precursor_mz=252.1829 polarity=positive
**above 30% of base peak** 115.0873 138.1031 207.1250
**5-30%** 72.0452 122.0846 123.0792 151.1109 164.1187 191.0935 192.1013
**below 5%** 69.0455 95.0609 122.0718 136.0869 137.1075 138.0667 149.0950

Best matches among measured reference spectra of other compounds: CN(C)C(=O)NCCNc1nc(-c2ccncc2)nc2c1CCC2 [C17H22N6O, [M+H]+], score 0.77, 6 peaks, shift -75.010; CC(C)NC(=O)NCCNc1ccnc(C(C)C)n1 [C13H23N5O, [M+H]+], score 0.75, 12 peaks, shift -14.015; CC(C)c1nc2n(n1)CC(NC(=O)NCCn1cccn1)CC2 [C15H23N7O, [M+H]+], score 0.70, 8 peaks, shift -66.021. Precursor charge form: [M+H]+. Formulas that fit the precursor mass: C12H21N5O (+4.0 ppm), C11H25NO5 (+9.4 ppm), C9H25N5OS (-9.4 ppm); 6 CHNOPSFCl formulas within 10 ppm. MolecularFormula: C12H21N5O. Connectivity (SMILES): CC(C)c1nccc(NCCNC(=O)N(C)C)n1. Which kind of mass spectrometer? Bruker timsTOF Pro 2. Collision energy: 40 eV.
